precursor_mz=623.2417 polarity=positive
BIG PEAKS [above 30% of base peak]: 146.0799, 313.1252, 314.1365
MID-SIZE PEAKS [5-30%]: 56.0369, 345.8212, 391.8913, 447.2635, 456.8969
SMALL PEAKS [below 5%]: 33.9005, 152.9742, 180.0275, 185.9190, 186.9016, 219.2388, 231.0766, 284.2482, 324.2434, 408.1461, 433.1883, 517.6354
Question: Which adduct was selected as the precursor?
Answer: [2M+H]+
Question: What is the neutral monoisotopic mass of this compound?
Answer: 311.1169
Question: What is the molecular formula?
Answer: C15H18FNO5
Question: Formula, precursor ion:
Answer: C30H37F2N2O10+
Question: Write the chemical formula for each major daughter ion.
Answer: 146.0799 C6H12NO3+
Question: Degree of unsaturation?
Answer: 7
Question: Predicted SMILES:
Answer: COc1ccc(F)cc1CC(=O)N1CCOCC1CC(=O)O
Question: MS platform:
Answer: Bruker timsTOF Pro 2
Question: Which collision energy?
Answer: 40 eV
Question: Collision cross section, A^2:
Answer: 216.0
